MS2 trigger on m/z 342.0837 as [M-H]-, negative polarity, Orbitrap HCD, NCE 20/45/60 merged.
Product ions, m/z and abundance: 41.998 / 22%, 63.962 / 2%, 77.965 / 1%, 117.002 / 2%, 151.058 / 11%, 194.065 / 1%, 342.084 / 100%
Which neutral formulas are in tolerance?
C15H21NO4S2 (-0.7 ppm), C7H14F5N5O5 (-1.6 ppm), C15H13N5O5 (-2.0 ppm), C14H21Cl2F2NO2 (-2.2 ppm), C12H20Cl2F5N (+4.9 ppm); 38 CHNOPSFCl formulas within 5 ppm
Molecular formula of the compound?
C15H21NO4S2
Can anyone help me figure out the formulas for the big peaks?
151.058 C9H11S-; 41.998 CNO-
Which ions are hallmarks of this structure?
41.998 = cyanate
Functional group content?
amide; sulfonamide; thiophene
Structure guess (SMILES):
CC1CCc2sc(C(=O)NS(=O)(=O)CC3CCCO3)cc2C1
